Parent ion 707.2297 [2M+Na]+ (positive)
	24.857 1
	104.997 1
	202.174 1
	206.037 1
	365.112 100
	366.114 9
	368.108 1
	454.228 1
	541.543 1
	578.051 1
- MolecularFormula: C18H18N2O5
- Inferred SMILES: O=C(O)CC1COCCN1C(=O)c1ccc(Oc2cccnc2)cc1
- MS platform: Bruker timsTOF Pro 2
- Which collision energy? stepped 20/40/60 eV
- Collision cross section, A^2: 254.0
